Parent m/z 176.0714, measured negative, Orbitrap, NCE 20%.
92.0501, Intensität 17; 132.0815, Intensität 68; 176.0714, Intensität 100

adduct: [M-H]-
candidate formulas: C10H11NO2 (-1.7 ppm), C5H12ClN5 (+3.1 ppm)
formula: C10H11NO2
fragments: 132.0815 C9H10N-, 92.0501 C6H6N-
groups: carboxylic acid; aniline nitrogen; benzene ring
smiles: O=C(O)C1(Nc2ccccc2)CC1
